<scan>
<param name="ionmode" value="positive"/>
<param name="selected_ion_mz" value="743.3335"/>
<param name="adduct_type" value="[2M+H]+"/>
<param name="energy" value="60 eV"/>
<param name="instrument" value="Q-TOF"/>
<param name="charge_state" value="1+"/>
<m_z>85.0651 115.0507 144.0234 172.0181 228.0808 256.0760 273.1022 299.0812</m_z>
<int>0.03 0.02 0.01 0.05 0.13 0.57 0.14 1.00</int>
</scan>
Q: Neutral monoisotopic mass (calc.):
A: 371.1627
Q: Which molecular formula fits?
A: C15H25N5O4S
Q: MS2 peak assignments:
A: 85.0651 C5H9O+
Q: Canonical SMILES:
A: CC(Sc1n[nH]c(=O)n1CC1CCCO1)C(=O)NC(=O)NC(C)(C)C
